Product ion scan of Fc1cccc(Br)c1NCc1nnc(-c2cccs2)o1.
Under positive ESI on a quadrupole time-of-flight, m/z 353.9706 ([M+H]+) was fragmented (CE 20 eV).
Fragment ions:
mz,intensity
165.0123,999
201.9663,554
153.0124,317
353.9718,193
109.0108,187
110.9906,186
